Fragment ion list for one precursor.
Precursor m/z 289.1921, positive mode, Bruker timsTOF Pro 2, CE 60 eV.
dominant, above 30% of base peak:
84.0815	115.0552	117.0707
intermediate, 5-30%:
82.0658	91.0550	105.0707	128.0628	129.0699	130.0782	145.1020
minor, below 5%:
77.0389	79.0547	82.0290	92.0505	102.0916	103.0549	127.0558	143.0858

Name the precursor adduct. [M+H]+. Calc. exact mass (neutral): 288.1838. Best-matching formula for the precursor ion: C17H25N2O2+. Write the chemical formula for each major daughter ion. 117.0707 C9H9+, 115.0552 C9H7+, 84.0815 C5H10N+. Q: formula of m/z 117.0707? C9H9+. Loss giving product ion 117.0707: C8H16N2O2. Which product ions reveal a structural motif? 91.0550 = benzyl/tropylium; 84.0815 = tetrahydropyridinium (piperidine type). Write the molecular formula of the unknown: C17H24N2O2. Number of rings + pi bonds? 7. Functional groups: alcohol; urea; benzene ring; piperidine. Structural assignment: C(=O)(NCCC1Cc2ccccc2C1)N1CCCC(O)C1.
